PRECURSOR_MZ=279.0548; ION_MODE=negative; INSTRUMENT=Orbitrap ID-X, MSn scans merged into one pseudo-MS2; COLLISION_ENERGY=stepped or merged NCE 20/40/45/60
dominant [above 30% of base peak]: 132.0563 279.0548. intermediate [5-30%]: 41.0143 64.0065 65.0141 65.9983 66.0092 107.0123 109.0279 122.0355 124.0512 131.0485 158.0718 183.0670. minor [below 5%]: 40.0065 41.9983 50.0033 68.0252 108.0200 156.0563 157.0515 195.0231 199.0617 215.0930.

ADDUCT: [M-H]-
NEUTRAL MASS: 280.0630
FORMULA: C11H12N4O3S
CLASS: Benzenesulfonamides
GROUPS: methoxy, aniline nitrogen, sulfonamide, benzene ring, pyrimidine
NAME: sulfamonomethoxine
SMILES: COc1cc(NS(=O)(=O)c2ccc(N)cc2)ncn1
